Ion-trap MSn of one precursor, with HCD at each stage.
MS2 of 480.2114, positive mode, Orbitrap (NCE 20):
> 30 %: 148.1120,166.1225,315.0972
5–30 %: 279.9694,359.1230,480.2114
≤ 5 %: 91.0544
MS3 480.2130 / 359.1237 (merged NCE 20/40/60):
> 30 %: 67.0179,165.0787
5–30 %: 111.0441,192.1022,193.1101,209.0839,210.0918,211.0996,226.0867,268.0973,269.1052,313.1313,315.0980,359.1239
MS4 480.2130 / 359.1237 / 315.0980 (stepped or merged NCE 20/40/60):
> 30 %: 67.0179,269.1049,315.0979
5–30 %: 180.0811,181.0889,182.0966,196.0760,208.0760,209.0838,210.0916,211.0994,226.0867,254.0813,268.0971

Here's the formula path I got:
C26H30N3O6+, minus C8H11N gives C18H19N2O6+, minus C2H4O gives C16H15N2O5+
What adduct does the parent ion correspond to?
[M+H]+
Give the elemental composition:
C26H29N3O6
What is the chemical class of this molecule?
Organoheterocyclic compounds > Pyridines and derivatives > Hydropyridines
Structure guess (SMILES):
COC(=O)C1=C(C)NC(C)=C(C(=O)OCCN(C)Cc2ccccc2)C1c1cccc([N+](=O)[O-])c1
What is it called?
Nicardipine
